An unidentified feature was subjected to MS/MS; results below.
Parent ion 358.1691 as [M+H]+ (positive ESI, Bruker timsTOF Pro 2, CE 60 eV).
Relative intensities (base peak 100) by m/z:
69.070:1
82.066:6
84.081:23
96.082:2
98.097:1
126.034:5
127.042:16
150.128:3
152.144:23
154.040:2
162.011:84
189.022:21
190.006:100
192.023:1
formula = C20H24ClN3O
smiles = O=C(NC1CCN(C2CCCC2)CC1)c1cc(Cl)cc2cccnc12
name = 6-chloro-N-(1-cyclopentylpiperidin-4-yl)quinoline-8-carboxamide
